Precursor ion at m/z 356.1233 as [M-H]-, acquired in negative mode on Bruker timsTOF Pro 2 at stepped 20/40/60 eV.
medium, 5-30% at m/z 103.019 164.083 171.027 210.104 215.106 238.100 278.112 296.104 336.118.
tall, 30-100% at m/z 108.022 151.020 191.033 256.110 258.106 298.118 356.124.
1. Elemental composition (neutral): C16H18F3N3O3
2. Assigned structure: CC(C)c1cc(NC(=O)COc2ccccc2OCC(F)(F)F)[nH]n1
